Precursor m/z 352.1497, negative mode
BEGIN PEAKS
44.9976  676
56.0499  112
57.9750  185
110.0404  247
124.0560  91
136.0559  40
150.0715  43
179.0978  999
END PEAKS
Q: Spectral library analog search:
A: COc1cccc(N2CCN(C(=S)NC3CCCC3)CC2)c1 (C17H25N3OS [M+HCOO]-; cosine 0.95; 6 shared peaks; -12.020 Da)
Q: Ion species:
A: [M+HCOO]-
Q: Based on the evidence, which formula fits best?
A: C16H22FN3S
Q: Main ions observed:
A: 56.0499 C3H6N-
Q: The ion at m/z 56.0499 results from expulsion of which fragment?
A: C14H17FN2O2S
Q: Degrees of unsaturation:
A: 7
Q: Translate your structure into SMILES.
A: Fc1ccc(N2CCN(C(=S)NC3CCCC3)CC2)cc1
Q: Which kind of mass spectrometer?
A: Orbitrap ID-X
Q: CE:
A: NCE 60
